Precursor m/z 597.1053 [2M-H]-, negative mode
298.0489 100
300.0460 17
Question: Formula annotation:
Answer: C13H14ClNO5
Question: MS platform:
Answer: Bruker timsTOF Pro 2
Question: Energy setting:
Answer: 20 eV
Question: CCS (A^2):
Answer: 224.8
